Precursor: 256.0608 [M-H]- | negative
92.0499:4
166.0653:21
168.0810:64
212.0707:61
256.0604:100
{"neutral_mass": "257.0688", "formula": "C14H11NO4", "smiles": "O=C(O)c1ccc(Nc2ccc(C(=O)O)cc2)cc1", "name": "4,4'-Iminodibenzoic acid", "instrument": "Orbitrap ID-X", "collision_energy": "stepped or merged NCE 20/30/45/60"}
